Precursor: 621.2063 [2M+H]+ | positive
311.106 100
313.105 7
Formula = C14H18N2O4S
Fragments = 311.106 C14H19N2O4S+
Instrument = Bruker timsTOF Pro 2
Collision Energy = 20 eV
Ccs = 242.2
